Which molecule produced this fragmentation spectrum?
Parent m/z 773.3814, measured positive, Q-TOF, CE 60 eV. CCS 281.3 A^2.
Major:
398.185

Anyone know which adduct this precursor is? [2M+Na]+
How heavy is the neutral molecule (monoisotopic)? 375.1958
Give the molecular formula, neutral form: C20H26FN3O3
Unsaturation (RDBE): 9
Write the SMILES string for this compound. COc1cc(F)c(C(C)NC(=O)c2cnn(C3CCCC3)c2C)cc1OC
